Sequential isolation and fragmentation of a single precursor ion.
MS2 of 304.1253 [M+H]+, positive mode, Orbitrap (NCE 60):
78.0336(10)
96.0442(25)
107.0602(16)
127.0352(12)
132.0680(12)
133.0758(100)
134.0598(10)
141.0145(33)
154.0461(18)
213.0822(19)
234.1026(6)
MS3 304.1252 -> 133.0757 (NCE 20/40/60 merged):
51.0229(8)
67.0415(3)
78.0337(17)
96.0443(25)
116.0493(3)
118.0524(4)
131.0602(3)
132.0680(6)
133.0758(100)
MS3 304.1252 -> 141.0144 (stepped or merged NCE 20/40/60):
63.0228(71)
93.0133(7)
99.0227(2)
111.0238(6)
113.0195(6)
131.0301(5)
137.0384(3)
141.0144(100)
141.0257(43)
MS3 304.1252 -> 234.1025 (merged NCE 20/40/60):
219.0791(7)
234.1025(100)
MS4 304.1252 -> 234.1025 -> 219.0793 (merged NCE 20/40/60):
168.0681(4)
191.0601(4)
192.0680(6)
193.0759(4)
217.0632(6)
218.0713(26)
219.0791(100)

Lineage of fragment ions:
C16H16F2N3O+ -(C8H7F2NO)-> C8H9N2+
C16H16F2N3O+ -(C9H13N3)-> C7H3F2O+
C16H16F2N3O+ -(CH4F2O)-> C15H12N3+ -(CH3)-> C14H9N3+
{"formula": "C16H15F2N3O", "smiles": "CN(C(=O)c1c(F)cccc1F)C1CN(c2ccccn2)C1"}
